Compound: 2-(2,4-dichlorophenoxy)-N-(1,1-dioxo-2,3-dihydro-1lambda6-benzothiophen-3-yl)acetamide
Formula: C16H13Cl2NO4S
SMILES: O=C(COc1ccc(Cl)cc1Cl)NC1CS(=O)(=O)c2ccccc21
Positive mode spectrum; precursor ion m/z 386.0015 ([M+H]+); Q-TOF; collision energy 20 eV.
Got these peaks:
ProductMz:
219.993 196.043 167.017 386.002 174.972
intensity:
100.0 61.6 59.0 16.6 16.5
